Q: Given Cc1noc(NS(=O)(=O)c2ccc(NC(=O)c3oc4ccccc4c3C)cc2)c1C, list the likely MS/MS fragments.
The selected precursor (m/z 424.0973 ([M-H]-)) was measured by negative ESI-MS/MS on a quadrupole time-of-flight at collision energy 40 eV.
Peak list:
over 30%: [131.0499; 197.0032; 250.0876; 329.0611]
5 to 30%: [249.0794; 302.1073; 314.0506; 397.0878]
CCS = 212.9
